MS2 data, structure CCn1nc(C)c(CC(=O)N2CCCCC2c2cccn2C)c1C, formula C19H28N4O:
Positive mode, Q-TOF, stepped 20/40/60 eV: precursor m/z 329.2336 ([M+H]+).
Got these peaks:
137.108 <100> C8H13N2+
109.076 <53> C6H9N2+
329.234 <41> C19H29N4O+
165.103 <39> C9H13N2O+
84.081 <35> C5H10N+
148.112 <30> C10H14N+
248.176 <17> C14H22N3O+
94.066 <6> C6H8N+
82.066 <3> C5H8N+
107.075 <2>
123.092 <2> C7H11N2+
120.081 <2> C8H10N+
CCS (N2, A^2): 184.2
